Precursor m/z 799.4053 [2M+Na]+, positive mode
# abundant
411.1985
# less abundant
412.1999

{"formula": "C18H27F3N4O2", "instrument": "Bruker timsTOF Pro 2", "collision_energy": "40 eV", "ccs": "271.2"}
